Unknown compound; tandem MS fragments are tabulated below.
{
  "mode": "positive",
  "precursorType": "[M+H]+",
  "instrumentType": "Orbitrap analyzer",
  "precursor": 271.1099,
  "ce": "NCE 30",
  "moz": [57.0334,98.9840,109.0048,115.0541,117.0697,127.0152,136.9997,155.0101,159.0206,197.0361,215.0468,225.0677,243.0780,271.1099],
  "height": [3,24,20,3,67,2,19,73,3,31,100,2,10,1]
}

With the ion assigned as [M+H]+, the free molecule has mass 271.1099 - 1.0073 = 270.1026.
Mass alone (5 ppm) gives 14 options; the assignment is C13H19O4P, error +2.0 ppm, RDBE 5.
Working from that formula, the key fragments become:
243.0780 C11H16O4P+, loss of ethylene (C2H4)
215.0468 C9H12O4P+, loss of C4H8
197.0361 C9H10O3P+, loss of C4H10O
117.0697 C9H9+, loss of C4H11O4P
115.0541 C9H7+, loss of C4H13O4P
109.0048 C2H6O3P+, loss of C11H14O
Fragmentation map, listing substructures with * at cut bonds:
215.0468 *OP(=O)(O*)C(C)C(=O)c1ccccc1
Formula C13H19O4P - structure CCOP(=O)(OCC)C(C)C(=O)c1ccccc1.
